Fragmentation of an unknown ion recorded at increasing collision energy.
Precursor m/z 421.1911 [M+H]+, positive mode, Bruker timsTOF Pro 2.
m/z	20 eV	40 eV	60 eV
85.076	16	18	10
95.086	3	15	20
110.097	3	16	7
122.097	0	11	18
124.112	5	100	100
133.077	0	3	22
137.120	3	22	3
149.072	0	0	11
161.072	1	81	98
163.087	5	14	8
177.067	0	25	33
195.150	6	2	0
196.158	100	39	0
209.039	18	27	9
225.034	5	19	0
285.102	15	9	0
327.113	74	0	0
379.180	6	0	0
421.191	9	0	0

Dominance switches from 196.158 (C11H20N2O+) to 124.112 (C8H14N+) across the collision energy range.
1. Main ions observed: 327.113 C13H19N4O4S+, 196.158 C11H20N2O+, 163.087 C9H11N2O+, 161.072 C9H9N2O+, 149.072 C8H9N2O+, 137.120 C9H15N+, 133.077 C8H9N2+, 124.112 C8H14N+
2. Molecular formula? C20H28N4O4S
3. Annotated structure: CC(=O)N1CCN(S(=O)(=O)c2ccc3c(c2)n(C)c(=O)n3C)CC12CCCCC2
